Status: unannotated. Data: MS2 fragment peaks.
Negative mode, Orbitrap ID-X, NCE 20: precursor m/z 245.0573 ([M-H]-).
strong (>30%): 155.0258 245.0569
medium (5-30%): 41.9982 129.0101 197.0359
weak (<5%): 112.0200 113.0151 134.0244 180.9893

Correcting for [M-H]-, the parent compound comes out at 245.0573 + 1.0073 = 246.0646 Da.
Filtering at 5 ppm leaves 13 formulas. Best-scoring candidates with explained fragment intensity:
C5H16ClN4O3P -1.1 ppm, 95%
C9H11FN2O5 -2.5 ppm, 98%
C10H15O5P -4.6 ppm, 90%
Preferred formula C9H11FN2O5 -- -2.5 ppm, RDBE 5, strongest fragment support.
Explained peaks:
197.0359 C8H6FN2O3-, loss of CH4O2
155.0258 C6H4FN2O2-, loss of C3H6O3
129.0101 C4H2FN2O2-, loss of C5H8O3
41.9982 CNO-, loss of C8H10FNO4; cyanate
Fragmentation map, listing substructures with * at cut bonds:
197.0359 *C1CC(n2cc(F)c(=O)[nH]c2=O)OC1*
155.0258 *CC(*)n1cc(F)c(=O)[nH]c1=O
129.0101 *n1cc(F)c(=O)[nH]c1=O
Pretty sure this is floxuridine, C9H11FN2O5, SMILES O=c1[nH]c(=O)n(C2CC(O)C(CO)O2)cc1F.
